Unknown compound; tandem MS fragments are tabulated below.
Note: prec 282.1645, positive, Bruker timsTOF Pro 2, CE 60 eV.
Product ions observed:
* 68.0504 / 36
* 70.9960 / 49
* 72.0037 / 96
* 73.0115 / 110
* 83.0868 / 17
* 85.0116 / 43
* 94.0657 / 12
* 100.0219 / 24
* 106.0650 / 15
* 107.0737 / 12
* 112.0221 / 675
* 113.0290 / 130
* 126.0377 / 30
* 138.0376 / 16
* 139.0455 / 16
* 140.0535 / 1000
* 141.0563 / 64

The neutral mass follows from [M+H]+ as 282.1645 - 1.0073 = 281.1572 Da.
Even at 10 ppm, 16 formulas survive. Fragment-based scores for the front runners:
C11H24FN3O2S -0.4 ppm, 3%
C14H23N3OS +3.7 ppm, 76%
C11H21F2N3O3 +7.6 ppm, 6%
C7H20FN9S +9.2 ppm, 76%
Fragments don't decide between C14H23N3OS and C7H20FN9S here. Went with C14H23N3OS (+3.7 ppm, RDBE 5).
How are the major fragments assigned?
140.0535 C7H10NS+, loss of C7H14N2O
112.0221 C5H6NS+, loss of C9H18N2O
68.0504 C4H6N+, loss of C10H18N2OS
We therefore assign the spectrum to Cc1csc(CCCNC(=O)NC2CCCC2C)n1, a compound of formula C14H23N3OS.
